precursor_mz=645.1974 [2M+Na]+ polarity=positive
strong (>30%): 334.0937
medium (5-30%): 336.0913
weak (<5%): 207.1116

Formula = C14H18ClN3O3
Instrument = Bruker timsTOF Pro 2
Collision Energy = 40 eV
Ccs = 240.1
